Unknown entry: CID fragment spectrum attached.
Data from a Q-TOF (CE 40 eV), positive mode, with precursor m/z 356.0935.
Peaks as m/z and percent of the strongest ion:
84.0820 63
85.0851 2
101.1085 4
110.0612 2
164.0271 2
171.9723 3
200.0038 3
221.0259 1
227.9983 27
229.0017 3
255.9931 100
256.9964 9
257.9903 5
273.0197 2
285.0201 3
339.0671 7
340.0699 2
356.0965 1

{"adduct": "[M+H]+", "formula": "C16H19Cl2N3O2", "smiles": "N1(c2cc(Cl)ccc2Cl)CCC(C(=O)N2CCCC(N)C2)C1=O"}
